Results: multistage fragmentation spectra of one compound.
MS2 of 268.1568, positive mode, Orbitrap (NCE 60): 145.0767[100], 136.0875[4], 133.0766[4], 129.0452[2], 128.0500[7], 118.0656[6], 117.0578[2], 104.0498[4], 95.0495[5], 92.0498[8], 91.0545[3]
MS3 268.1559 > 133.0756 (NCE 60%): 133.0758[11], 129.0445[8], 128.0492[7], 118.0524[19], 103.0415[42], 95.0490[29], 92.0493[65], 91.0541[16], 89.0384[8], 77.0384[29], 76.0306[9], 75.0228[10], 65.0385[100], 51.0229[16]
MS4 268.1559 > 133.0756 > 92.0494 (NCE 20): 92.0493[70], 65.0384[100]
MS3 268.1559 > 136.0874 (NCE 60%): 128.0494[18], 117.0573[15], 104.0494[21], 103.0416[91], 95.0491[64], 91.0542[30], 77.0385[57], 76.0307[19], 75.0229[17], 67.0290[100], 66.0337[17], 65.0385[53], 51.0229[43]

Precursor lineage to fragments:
C15H18N5+ -(C7H9N3)-> C8H9N2+ -(C2H3N)-> C6H6N+
C15H18N5+ -(C8H8N2)-> C7H10N3+
adduct	[M+H]+
formula	C15H17N5
smiles	Cc1cc(C)nc(NCc2nc3ccccc3n2C)n1
